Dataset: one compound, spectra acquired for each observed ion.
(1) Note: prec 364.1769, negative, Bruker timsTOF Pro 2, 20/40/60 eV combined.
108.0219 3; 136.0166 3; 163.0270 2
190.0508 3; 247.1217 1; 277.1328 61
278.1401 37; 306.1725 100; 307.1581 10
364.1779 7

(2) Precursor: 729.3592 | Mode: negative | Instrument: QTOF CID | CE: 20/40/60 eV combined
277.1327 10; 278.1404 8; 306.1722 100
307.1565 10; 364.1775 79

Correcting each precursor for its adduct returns 365.1842 from 364.1769 as [M-H]-, 365.1832 from 729.3592 as [2M-H]-.
{"formula": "C19H27NO6", "fragments": "from the [M-H]- precursor, 307.1581 C17H23O5-; 306.1725 C17H24NO4-; 278.1401 C15H20NO4-; 277.1328 C15H19NO4-; 136.0166 C7H4O3-", "smiles": "O=C(c1ccc(OCC(=O)O)c(OCC)c1)N1CCOCC1CC(C)C"}
